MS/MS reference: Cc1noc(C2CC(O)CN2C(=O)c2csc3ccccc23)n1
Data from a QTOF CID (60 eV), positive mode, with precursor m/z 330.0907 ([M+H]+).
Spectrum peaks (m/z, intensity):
89.039 = 551; 133.011 = 1000; 161.006 = 859
